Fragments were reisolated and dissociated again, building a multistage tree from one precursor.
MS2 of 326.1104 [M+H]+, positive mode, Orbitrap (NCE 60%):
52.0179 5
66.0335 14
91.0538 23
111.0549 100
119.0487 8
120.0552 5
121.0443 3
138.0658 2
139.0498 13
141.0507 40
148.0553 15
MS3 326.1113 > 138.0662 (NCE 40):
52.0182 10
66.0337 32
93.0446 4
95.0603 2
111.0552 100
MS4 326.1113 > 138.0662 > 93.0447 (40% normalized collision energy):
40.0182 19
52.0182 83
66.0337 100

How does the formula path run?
C15H15F3N3O2+ -(C9H7F3O)-> C6H8N3O+ -(CH3NO)-> C5H5N2+
Q: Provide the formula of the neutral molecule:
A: C15H14F3N3O2
Q: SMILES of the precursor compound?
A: Cc1cnc(C(=O)NC(CO)c2ccccc2C(F)(F)F)cn1
